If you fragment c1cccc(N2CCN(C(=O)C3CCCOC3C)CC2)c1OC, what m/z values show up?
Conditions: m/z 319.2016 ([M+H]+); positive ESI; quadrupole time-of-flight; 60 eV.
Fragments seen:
* m=77.0394 h=9.5 = C6H5+
* m=79.0549 h=10.3 = C6H7+
* m=81.0705 h=8.0 = C6H9+
* m=91.0549 h=11.6 = C7H7+
* m=106.0655 h=11.2 = C7H8N+
* m=117.0577 h=6.3 = C8H7N+
* m=118.0654 h=21.2 = C8H8N+
* m=119.0728 h=10.0 = C8H9N+
* m=120.0449 h=100.0 = C7H6NO+
* m=121.0532 h=41.7 = C7H7NO+
* m=132.0813 h=7.5 = C9H10N+
* m=133.0524 h=9.1 = C8H7NO+
* m=134.0607 h=32.2 = C8H8NO+
* m=136.0757 h=11.1 = C8H10NO+
* m=148.0759 h=12.7 = C9H10NO+
* m=150.0917 h=41.0 = C9H12NO+
